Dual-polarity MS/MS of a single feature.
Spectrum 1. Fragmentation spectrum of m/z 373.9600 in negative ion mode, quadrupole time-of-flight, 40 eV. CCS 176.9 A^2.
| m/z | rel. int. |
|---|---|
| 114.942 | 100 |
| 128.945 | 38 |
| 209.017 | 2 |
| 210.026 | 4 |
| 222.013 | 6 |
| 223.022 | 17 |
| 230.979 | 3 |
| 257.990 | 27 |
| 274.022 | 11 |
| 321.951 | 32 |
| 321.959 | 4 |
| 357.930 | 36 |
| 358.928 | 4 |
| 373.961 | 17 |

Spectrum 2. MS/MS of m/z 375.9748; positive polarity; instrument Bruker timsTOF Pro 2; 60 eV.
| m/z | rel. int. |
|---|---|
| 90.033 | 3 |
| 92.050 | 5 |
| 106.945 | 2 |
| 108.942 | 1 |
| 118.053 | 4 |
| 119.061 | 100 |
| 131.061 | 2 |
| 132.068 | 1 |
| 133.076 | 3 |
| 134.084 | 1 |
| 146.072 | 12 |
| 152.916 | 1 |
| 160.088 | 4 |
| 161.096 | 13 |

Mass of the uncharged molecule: 374.9673 from 373.9600 as [M-H]-; 374.9675 from 375.9748 as [M+H]+.
FORMULA: C13H11Cl2N3O2S2
FRAGMENTS: from the [M-H]- precursor, 357.930 C12H6Cl2N3O2S2-; 321.951 C12H5ClN3O2S2-; 114.942 C4ClS-
SMILES: CN(C)c1ccc(C#N)c(NS(=O)(=O)c2cc(Cl)sc2Cl)c1
